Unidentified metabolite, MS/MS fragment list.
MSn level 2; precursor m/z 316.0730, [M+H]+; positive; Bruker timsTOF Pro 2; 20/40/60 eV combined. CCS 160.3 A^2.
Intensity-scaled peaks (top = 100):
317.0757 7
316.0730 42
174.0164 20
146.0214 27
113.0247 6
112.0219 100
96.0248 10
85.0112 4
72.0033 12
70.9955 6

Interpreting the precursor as [M+H]+ gives M = 316.0730 - 1.0073, i.e. 315.0657 Da.
Mass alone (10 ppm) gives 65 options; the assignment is C13H12F3N3OS, error +1.3 ppm, RDBE 8.
Fragments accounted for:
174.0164 C7H3F3NO+, loss of C6H10N2S
146.0214 C6H3F3N+, loss of C7H10N2OS
112.0219 C5H6NS+, loss of C8H7F3N2O
What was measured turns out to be O=C(c1cccnc1C(F)(F)F)N(C)Cc1nc(C)cs1, i.e. C13H12F3N3OS.
